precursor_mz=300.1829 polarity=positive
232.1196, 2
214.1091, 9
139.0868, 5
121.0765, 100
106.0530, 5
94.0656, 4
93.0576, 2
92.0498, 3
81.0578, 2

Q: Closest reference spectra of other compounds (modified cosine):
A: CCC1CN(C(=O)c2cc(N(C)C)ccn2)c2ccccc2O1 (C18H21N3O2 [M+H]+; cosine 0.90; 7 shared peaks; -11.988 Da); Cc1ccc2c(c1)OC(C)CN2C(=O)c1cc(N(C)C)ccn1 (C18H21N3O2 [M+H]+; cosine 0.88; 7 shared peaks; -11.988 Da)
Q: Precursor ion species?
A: [M+H]+
Q: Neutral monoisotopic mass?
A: 299.1746
Q: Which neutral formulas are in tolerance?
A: C8H23ClFN9 (+2.4 ppm), C16H21N5O (+3.4 ppm), C12H26FNO6 (+4.0 ppm), C12H27ClFN3O2 (-6.5 ppm), C11H21F4N5 (+7.7 ppm); 15 CHNOPSFCl formulas within 10 ppm
Q: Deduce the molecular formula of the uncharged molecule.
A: C16H21N5O
Q: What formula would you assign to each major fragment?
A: 214.1091 C11H12N5+, 121.0765 C7H9N2+, 106.0530 C6H6N2+
Q: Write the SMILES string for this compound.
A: CN(C)c1ccnc(C(=O)Nc2ccnn2C(C)C2CC2)c1
Q: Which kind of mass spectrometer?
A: Bruker timsTOF Pro 2
Q: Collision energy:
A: 40 eV
